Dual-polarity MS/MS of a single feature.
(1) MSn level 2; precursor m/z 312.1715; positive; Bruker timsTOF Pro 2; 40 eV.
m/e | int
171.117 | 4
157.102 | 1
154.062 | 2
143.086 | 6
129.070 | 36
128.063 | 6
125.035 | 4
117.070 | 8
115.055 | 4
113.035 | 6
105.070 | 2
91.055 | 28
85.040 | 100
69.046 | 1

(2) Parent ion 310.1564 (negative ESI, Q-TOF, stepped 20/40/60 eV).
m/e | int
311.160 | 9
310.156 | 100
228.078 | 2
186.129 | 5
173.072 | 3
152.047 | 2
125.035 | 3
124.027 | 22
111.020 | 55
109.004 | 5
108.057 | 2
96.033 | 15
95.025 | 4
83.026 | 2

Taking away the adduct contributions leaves 311.1642 from 312.1715 as [M+H]+; 311.1637 from 310.1564 as [M-H]-.
{"formula": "C18H21N3O2", "fragments": "from the [M-H]- precursor, 186.129 C13H16N-; 124.027 C5H4N2O2-; 111.020 C4H3N2O2-; 109.004 C4HN2O2-; 96.033 C4H4N2O-", "smiles": "Cc1nocc1NC(=O)N1CC2(CCCC2)C1c1ccccc1"}
